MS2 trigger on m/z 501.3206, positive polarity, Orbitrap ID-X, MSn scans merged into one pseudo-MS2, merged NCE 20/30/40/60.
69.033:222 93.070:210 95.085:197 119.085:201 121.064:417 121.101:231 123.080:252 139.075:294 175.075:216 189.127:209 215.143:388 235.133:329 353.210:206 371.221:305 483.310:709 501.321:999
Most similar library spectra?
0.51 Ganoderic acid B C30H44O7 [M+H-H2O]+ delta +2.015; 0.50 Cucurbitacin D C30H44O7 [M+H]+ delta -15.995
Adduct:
[M+H-H2O]+
How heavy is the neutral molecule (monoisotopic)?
518.3244
Candidate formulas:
C30H46O7 (-0.9 ppm), C23H46N6O5S (-2.2 ppm), C25H49F3O5S (-2.7 ppm), C30H50Cl2F2 (-3.6 ppm); 67 CHNOPSFCl formulas within 5 ppm
From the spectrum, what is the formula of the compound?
C30H46O7
Major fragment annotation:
483.310 C30H43O5+, 371.221 C23H31O4+, 235.133 C14H19O3+, 215.143 C15H19O+, 139.075 C8H11O2+, 123.080 C8H11O+, 121.101 C9H13+, 121.064 C8H9O+
Give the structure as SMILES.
CC(CC(=O)CC(C)C1CC(O)C2(C)C3=C(C(=O)CC12C)C1(C)CCC(O)C(C)(C)C1CC3O)C(=O)O
Library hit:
Ganoderic Acid C2
Name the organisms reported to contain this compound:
Ganoderma lucidum
